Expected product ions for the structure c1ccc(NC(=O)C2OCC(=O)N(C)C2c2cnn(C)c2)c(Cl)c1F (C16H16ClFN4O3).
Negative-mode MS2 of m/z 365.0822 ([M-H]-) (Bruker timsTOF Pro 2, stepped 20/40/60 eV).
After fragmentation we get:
75.010 7,
105.046 4,
114.020 10,
144.002 100,
144.987 3,
149.036 13,
162.067 13,
163.051 4,
192.078 4,
202.008 52,
220.074 16,
294.046 3,
365.083 85
